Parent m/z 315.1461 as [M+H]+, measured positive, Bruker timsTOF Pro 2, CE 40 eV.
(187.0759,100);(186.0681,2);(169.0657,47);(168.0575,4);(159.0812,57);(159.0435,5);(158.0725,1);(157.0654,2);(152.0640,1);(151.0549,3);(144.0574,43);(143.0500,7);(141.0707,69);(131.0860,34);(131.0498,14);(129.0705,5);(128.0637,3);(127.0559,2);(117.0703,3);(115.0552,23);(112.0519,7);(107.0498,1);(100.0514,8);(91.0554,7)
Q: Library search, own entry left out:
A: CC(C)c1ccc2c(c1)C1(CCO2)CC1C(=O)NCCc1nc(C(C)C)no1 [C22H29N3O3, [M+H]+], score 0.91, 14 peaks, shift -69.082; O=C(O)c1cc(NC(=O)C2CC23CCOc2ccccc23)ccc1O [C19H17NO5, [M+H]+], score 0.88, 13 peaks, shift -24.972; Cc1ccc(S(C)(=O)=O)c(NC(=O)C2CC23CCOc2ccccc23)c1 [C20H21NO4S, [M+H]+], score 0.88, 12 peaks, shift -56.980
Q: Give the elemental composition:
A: C16H18N4O3
Q: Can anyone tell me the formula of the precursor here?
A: C16H19N4O3+
Q: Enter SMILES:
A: Nc1noc(CCNC(=O)C2CC23CCOc2ccccc23)n1
